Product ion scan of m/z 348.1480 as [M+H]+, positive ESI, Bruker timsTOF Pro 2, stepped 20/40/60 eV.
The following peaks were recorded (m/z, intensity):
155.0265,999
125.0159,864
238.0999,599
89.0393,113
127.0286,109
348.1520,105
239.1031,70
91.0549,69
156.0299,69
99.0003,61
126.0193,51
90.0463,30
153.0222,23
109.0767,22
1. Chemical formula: C18H22ClN3O2
2. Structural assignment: COc1ccc(Cl)cc1CNC1(c2noc(C3CC3)n2)CCCC1
